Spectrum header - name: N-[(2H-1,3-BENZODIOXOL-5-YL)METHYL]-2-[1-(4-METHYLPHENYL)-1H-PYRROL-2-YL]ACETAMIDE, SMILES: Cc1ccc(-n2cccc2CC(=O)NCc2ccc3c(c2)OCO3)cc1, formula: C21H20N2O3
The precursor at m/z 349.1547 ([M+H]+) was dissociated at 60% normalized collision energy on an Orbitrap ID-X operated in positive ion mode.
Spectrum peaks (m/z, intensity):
>30%: 135.0439
5-30%: 79.0539 / 170.0966
<5%: 95.0488 / 105.0332
